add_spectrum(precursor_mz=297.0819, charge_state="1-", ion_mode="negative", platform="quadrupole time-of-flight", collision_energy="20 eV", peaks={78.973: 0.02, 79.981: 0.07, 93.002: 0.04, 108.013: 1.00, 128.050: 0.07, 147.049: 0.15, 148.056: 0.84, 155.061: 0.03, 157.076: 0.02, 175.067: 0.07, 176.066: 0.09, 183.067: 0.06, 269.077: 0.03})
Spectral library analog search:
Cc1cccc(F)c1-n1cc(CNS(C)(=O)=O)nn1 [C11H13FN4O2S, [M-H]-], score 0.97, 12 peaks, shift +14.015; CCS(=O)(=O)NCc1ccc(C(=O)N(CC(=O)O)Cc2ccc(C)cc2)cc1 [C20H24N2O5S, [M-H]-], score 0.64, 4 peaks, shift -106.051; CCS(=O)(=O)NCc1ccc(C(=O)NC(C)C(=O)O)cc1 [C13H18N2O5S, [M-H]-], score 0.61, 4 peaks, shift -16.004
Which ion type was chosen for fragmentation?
[M-H]-
Assigned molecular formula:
C12H15FN4O2S
Proposed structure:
CCS(=O)(=O)NCc1cn(-c2c(C)cccc2F)nn1
